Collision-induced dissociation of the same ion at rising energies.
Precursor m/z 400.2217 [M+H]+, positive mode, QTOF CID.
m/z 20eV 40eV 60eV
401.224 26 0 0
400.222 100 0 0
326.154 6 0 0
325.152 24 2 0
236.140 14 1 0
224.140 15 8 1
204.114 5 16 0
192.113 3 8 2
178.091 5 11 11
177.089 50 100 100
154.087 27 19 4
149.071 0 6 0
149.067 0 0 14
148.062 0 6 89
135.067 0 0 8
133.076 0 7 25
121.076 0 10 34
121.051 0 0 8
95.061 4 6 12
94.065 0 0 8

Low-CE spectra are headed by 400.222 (C18H26N9O2+); high-CE spectra are headed by 177.089 (C7H9N6+).
{"formula": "C18H25N9O2", "smiles": "COCCN1C(=O)CC(CNc2nc(N)nc3c2cnn3C)C1c1cnn(C)c1"}
